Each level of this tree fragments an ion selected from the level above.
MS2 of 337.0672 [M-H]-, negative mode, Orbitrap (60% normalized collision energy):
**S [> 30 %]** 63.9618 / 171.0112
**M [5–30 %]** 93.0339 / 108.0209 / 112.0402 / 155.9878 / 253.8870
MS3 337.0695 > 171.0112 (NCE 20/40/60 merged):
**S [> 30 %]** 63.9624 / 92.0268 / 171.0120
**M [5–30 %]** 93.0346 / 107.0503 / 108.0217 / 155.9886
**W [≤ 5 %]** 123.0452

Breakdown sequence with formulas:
C15H17N2O3S2- -(C8H10N2S)-> C7H7O3S-
{"formula": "C15H18N2O3S2", "smiles": "CCc1ccc(C(C)=NNS(=O)(=O)c2ccc(OC)cc2)s1"}
